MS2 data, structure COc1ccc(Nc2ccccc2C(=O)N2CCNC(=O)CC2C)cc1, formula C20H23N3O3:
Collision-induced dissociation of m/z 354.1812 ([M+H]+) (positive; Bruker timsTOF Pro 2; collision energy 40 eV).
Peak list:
# Peak m/z	Int. %
226.087	100
183.069	39
211.064	26
Ion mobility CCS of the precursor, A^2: 181.9
